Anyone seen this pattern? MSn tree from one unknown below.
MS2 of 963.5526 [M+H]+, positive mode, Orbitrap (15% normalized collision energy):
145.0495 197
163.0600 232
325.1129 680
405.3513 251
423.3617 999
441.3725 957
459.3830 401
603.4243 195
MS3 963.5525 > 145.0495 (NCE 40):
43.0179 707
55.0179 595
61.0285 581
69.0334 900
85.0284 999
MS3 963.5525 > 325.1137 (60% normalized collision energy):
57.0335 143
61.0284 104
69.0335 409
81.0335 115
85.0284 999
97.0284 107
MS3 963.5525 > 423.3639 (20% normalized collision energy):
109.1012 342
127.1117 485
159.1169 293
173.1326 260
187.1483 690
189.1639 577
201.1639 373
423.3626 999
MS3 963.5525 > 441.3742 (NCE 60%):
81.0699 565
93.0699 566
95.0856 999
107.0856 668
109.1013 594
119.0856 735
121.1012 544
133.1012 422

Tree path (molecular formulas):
C48H83O19+ -(C42H74O15)-> C6H9O4+
C48H83O19+ -(C36H62O9)-> C12H21O10+
Give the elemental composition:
C48H82O19
Molecule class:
Steroidal glycosides
From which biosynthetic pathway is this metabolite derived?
Terpenoids > Triterpenoids > Cucurbitane triterpenoids
Structure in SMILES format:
CC(CCC(OC1OC(COC2OC(CO)C(O)C(O)C2O)C(O)C(O)C1O)C(C)(C)O)C1CCC2(C)C3CC=C4C(CCC(OC5OC(CO)C(O)C(O)C5O)C4(C)C)C3(C)C(O)CC12C
Name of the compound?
Mogroside III
Identify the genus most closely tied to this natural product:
Siraitia
